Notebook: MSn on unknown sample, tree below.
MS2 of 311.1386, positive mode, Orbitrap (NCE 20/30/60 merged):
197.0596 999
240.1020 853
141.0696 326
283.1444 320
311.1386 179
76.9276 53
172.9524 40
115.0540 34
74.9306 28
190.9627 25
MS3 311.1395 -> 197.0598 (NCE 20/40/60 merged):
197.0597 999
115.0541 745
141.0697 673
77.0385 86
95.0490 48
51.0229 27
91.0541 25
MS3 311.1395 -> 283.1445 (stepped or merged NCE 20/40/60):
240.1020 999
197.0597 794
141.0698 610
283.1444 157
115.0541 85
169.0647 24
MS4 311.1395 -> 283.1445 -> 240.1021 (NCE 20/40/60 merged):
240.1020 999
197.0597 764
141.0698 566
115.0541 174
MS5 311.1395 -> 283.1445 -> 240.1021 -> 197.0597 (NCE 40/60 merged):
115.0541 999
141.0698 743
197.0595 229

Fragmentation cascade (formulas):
C18H19N2O3+ -(C5H10N2O)-> C13H9O2+
C18H19N2O3+ -(CO)-> C17H19N2O2+ -(C2H5N)-> C15H14NO2+ -(C2H5N)-> C13H9O2+
ADDUCT: [M+H]+
FORMULA: C18H18N2O3
SMILES: CC1C(=O)NCCN1C(=O)c1ccc(Oc2ccccc2)cc1
